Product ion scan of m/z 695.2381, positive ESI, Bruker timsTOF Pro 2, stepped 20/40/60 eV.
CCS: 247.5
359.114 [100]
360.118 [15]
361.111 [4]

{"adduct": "[2M+Na]+", "formula": "C17H21ClN2O3"}
